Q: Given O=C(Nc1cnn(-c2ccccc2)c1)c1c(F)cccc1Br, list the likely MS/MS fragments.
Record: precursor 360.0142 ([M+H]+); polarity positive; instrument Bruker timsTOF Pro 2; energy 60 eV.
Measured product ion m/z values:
High: m/z 172.9403 [C6H3BrF+],200.9352 [C7H3BrFO+]
Mid: m/z 94.0219 [C6H3F+]
Low: m/z 122.0168
Ion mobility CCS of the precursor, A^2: 177.4
